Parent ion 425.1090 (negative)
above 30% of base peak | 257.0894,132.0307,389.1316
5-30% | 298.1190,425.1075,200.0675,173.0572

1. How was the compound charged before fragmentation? [M+Cl]-
2. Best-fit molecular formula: C15H18N8O5
3. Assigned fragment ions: 389.1316 C15H17N8O5-
4. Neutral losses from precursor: ClH (hydrogen chloride) to 389.1316
5. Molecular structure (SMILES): CNC(=O)c1cnn(-c2nc(N)c3ncn(C4OC(CO)C(O)C4O)c3n2)c1
6. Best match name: Regadenoson
7. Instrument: Orbitrap ID-X
8. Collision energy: NCE 20/30/60 merged
